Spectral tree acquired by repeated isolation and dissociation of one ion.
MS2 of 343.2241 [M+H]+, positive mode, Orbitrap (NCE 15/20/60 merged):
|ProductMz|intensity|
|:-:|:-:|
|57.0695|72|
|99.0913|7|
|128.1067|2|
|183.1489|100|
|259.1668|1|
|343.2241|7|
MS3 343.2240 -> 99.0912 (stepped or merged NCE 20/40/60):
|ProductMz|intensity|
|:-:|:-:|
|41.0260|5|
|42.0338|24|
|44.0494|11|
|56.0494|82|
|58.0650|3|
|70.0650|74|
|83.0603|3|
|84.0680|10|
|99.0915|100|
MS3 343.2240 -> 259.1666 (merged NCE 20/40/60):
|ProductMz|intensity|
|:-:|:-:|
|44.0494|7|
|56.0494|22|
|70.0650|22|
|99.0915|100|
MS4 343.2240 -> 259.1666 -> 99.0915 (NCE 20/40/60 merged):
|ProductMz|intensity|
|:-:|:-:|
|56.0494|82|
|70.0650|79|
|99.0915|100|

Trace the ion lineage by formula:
C18H27N6O+ -(C13H16N4O)-> C5H11N2+
C18H27N6O+ -(C5H8O)-> C13H19N6+ -(C8H8N4)-> C5H11N2+
1. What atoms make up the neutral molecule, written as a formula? C18H26N6O
2. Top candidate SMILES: c1cc(C)ccc1-n1nnnc1CN1CCN(C(=O)C(C)(C)C)CC1
